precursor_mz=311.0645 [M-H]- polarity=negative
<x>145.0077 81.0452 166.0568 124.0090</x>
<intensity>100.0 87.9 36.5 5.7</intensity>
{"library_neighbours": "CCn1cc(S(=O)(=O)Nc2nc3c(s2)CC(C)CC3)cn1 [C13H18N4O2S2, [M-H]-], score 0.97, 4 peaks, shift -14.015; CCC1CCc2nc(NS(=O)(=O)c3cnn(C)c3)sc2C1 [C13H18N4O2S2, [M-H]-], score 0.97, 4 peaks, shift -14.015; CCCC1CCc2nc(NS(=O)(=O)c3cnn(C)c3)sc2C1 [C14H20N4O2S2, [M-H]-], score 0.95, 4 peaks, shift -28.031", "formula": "C12H16N4O2S2", "fragments": "166.0568 C8H10N2S-, 145.0077 C4H5N2O2S-, 124.0090 C5H4N2S-, 81.0452 C4H5N2-", "rdbe": "7", "name": "1-methyl-N-(6-methyl-4,5,6,7-tetrahydro-1,3-benzothiazol-2-yl)-1H-pyrazole-4-sulfonamide", "smiles": "CC1CCc2nc(NS(=O)(=O)c3cnn(C)c3)sc2C1", "instrument": "Bruker timsTOF Pro 2", "collision_energy": "40 eV", "ccs": "230.5"}
